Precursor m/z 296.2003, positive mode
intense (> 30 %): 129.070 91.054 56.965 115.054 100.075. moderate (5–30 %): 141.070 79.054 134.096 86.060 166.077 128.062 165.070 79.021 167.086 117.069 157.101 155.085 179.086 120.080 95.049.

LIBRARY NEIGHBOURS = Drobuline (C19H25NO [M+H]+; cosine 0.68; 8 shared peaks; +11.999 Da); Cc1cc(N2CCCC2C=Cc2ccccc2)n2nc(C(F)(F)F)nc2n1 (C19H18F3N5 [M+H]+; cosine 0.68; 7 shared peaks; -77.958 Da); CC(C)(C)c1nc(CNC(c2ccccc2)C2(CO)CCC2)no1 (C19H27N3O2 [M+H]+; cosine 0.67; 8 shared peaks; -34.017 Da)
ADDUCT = [M+H-H2O]+
FORMULA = C20H27NO2
SMILES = OC(CC#CCN1CCOCC1)(c1ccccc1)C1CCCC1
INSTRUMENT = Orbitrap ID-X
COLLISION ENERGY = NCE 60
